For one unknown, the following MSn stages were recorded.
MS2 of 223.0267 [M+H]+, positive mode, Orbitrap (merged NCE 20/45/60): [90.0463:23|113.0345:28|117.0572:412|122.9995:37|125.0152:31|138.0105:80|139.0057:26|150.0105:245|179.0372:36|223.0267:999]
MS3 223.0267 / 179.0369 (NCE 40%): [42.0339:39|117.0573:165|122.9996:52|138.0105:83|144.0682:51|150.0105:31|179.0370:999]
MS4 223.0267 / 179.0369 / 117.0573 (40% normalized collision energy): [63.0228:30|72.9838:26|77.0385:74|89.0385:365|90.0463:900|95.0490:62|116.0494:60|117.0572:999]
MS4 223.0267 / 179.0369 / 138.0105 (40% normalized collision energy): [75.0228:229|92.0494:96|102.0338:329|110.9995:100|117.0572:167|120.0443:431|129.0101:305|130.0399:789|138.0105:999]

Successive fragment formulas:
C10H8ClN2O2+, minus CO2 gives C9H8ClN2+, minus C2H3N gives C7H5ClN+
Q: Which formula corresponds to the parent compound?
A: C10H7ClN2O2
Q: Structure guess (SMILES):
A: Clc1ccccc1-n1cncc1C(=O)O
